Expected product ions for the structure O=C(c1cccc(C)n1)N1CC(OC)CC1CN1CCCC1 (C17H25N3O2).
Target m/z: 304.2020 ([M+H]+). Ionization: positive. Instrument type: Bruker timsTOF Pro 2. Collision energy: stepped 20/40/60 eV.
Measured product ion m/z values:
#m/z|rel. int.|annotation
92.050|482|C6H6N+
106.066|29|C7H8N+
120.045|80|C7H6NO+
136.113|35|C9H14N+
161.072|61|C9H9N2O+
201.103|26|C12H13N2O+
233.129|983|C13H17N2O2+
304.203|999|C17H26N3O2+
CCS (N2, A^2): 174.6
